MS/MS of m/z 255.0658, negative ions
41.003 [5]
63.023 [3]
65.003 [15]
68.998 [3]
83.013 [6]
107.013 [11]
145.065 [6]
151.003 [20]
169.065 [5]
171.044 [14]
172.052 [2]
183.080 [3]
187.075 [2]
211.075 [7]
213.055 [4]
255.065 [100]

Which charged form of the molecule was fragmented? [M-H]-. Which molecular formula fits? C15H12O4. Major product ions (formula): 211.075 C14H11O2-; 151.003 C7H3O4-; 107.013 C6H3O2-; 63.023 C5H3-. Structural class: Phenylpropanoids and polyketides / Linear 1,3-diarylpropanoids. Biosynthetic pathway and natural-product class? Shikimates and Phenylpropanoids / Flavonoids. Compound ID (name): Pinocembrin chalcone. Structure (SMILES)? O=C(C=Cc1ccccc1)c1c(O)cc(O)cc1O. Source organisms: Populus szechuanica, Populus laurifolia, among others. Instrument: Orbitrap ID-X. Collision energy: NCE 20/45/60 merged.
